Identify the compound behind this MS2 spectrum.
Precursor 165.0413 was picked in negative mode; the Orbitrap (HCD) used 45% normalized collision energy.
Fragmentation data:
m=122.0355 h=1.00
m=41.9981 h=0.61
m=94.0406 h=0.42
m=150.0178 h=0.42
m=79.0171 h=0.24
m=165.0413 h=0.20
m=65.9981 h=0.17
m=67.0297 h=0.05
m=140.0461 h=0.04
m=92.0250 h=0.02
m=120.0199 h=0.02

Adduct [M-H]- -> M = 165.0413 + 1.0073 = 166.0486 Da
My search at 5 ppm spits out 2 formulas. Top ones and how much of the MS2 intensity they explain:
C6H14OS2 -0.2 ppm, 14%
C6H6N4O2 -3.0 ppm, 99%
Anyone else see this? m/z 41.9981 fits CNO- from C6H6N4O2 but nothing from C6H14OS2.
C6H6N4O2 is favoured by the fragmentation data (-3.0 ppm; RDBE 6).
Fragment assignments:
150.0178 C5H2N4O2-, loss of a methyl radical (CH3)
41.9981 CNO-, loss of C5H5N3O; cyanate
Structural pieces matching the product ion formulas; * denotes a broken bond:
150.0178 *n1c(=O)[nH]c(=O)c2[nH]cnc21
From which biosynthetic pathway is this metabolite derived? Alkaloids; Pseudoalkaloids
Our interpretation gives 3-Methylxanthine (C6H6N4O2): Cn1c(=O)[nH]c(=O)c2[nH]cnc21
